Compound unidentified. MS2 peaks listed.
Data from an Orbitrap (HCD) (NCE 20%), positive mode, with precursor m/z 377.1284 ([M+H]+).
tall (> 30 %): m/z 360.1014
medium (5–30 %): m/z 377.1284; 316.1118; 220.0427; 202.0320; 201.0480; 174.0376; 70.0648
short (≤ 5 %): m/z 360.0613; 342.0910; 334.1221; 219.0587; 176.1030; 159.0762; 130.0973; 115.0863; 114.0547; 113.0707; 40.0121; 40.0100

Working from [M+H]+: M = 377.1284 - 1.0073 = 376.1211 Da.
Exam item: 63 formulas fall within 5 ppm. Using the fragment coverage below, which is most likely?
C10H20N10O2S2 -0.2 ppm, 88%
C10H26ClN6O3PS -0.5 ppm, 95%
C9H22ClFN8O3S +0.8 ppm, 91%
C11H19F3N4O7 +1.4 ppm, 96%
C17H20N4O4S +1.6 ppm, 97%
Going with C17H20N4O4S here - most fragments fit it, +1.6 ppm off, RDBE 10.
Explained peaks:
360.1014 C17H18N3O4S+, loss of ammonia (H3N)
316.1118 C16H18N3O2S+, loss of CH3NO2
202.0320 C11H8NOS+, loss of C6H13N3O3
201.0480 C11H9N2S+, loss of C6H12N2O4
70.0648 C4H8N+, loss of C13H13N3O4S
Product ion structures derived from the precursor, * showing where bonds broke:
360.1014 *C(=O)NCCCC(NC(=O)Cc1csc(-c2ccccc2)n1)C(=O)O
202.0320 *C(=O)Cc1csc(-c2ccccc2)n1
The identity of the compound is NC(=O)NCCCC(NC(=O)Cc1csc(-c2ccccc2)n1)C(=O)O, formula C17H20N4O4S.
